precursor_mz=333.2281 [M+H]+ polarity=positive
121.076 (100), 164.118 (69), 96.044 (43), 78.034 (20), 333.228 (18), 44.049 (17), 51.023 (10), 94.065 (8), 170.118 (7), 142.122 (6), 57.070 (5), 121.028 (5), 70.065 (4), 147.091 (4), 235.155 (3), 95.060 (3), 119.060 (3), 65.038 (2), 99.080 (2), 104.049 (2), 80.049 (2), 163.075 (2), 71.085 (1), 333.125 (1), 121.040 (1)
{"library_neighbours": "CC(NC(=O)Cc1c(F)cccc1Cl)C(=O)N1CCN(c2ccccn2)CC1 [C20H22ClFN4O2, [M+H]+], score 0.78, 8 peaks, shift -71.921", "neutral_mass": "332.2212", "candidate_formulas": "C18H28N4O2 (-1.2 ppm), C13H29ClN8 (+1.4 ppm), C17H32O6 (+2.8 ppm), C15H29FN4O3 (-4.7 ppm); 8 CHNOPSFCl formulas within 5 ppm", "formula": "C18H28N4O2", "fragments": "164.118 C9H14N3+; 121.076 C7H9N2+; 96.044 C5H6NO+; 78.034 C5H4N+; 44.049 C2H6N+", "name": "3,3-DIMETHYL-N-{1-OXO-1-[4-(PYRIDIN-2-YL)PIPERAZIN-1-YL]PROPAN-2-YL}BUTANAMIDE", "smiles": "C1CN(C(=O)C(C)NC(=O)CC(C)(C)C)CCN1c1ccccn1", "instrument": "Orbitrap ID-X, MSn scans merged into one pseudo-MS2", "collision_energy": "stepped or merged NCE 20/30/40/60"}
